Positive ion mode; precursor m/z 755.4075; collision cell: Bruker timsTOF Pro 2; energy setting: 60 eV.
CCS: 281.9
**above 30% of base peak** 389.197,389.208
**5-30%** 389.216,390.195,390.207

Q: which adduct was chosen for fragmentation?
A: [2M+Na]+
Q: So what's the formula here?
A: C18H30N4O2S
